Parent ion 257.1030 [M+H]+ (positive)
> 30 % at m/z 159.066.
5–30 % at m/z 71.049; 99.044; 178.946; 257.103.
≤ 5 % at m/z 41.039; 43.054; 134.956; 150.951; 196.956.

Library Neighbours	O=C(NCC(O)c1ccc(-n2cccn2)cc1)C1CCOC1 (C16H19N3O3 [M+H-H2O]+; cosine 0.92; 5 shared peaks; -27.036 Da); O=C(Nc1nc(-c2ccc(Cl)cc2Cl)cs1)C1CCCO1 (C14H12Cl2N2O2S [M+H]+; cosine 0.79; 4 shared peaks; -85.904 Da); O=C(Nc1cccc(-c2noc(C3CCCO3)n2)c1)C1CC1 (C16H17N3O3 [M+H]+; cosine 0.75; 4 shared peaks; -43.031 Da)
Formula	C13H12N4O2
Fragments	159.066 C8H7N4+, 71.049 C4H7O+, 43.054 C3H7+
Smiles	c1ccc2c(-c3noc(C4CCOC4)n3)n[nH]c2c1
Instrument	Orbitrap ID-X
Collision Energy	NCE 20%
